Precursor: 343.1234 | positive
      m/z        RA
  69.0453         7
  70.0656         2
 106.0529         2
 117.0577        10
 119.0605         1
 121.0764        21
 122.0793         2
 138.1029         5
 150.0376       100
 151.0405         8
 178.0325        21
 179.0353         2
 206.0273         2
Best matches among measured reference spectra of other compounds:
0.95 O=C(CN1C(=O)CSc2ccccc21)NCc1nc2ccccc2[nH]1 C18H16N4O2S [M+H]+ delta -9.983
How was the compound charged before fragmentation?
[M+H]+
Neutral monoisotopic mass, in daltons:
342.1150
Deduce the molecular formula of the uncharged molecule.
C17H18N4O2S
Write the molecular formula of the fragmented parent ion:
C17H19N4O2S+
Label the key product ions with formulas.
178.0325 C9H8NOS+, 150.0376 C8H8NS+, 121.0764 C7H9N2+, 117.0577 C8H7N+, 69.0453 C3H5N2+
Degrees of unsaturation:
11
Functional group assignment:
amide, lactam, thioether, benzene ring, pyrrolidine, imidazole
What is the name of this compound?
4-{2-[2-(1H-imidazol-2-yl)pyrrolidin-1-yl]-2-oxoethyl}-3,4-dihydro-2H-1,4-benzothiazin-3-one
Output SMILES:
O=C1CSc2ccccc2N1CC(=O)N1CCCC1c1ncc[nH]1
Which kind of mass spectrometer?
Bruker timsTOF Pro 2
Which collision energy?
40 eV
CCS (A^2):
177.6
